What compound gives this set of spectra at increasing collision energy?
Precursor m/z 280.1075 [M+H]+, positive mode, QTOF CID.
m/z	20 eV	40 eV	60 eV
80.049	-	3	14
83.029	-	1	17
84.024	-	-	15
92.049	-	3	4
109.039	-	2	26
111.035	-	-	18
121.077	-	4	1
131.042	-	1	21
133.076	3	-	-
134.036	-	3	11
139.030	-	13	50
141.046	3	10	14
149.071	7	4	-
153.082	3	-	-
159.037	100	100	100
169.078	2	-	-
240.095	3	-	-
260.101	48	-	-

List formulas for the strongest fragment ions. 260.101 C11H13F3N3O+; 159.037 C6H5F2N2O+; 141.046 C6H6FN2O+; 139.030 C6H4FN2O+; 131.042 C5H5F2N2+; 111.035 C5H4FN2+; 109.039 C5H5N2O+; 84.024 C4H3FN+. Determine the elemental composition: C11H13F4N3O. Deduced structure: Cn1ncc(C(=O)N(CC(F)F)C2CC2)c1C(F)F.
